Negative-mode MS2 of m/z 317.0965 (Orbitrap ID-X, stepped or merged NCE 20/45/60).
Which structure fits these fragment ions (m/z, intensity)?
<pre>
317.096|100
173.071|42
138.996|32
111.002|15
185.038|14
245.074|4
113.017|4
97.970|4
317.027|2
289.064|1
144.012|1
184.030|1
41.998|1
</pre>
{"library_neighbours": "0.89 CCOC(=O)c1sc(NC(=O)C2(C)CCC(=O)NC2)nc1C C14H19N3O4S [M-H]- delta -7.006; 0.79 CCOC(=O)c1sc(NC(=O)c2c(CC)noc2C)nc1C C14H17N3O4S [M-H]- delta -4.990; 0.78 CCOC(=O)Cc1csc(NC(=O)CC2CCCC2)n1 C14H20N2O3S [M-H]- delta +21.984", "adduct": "[M-H]-", "neutral_mass": "318.1038", "formula": "C16H18N2O3S", "fragments": "245.074 C13H13N2OS-, 185.038 C7H9N2O2S-, 138.996 C5H3N2OS-, 113.017 C4H5N2S-, 111.002 C4H3N2S-", "smiles": "CCOC(=O)c1sc(NC(=O)CCc2ccccc2)nc1C", "name": "ethyl 4-methyl-2-[(3-phenylpropanoyl)amino]-1,3-thiazole-5-carboxylate"}
